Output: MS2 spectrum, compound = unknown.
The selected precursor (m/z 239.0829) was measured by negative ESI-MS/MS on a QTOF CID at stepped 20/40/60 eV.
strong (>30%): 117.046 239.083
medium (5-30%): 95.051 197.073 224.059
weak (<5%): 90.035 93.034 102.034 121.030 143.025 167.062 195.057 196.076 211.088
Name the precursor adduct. [M-H]-
Anyone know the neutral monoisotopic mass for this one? 240.0899
Any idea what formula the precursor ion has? C14H11N2O2-
Fragment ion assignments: 224.059 C13H8N2O2-, 197.073 C12H9N2O-, 143.025 C8H3N2O-, 117.046 C7H5N2-, 95.051 C6H7O-
What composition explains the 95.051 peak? C6H7O-
What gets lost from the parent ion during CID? CH3 (a methyl radical) to 224.059
Suggest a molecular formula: C14H12N2O2
Count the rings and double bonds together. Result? 10
Please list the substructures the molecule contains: amide, nitrile, benzene ring, furan
Propose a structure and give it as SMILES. Cc1cc(C(=O)Nc2cccc(C#N)c2)c(C)o1
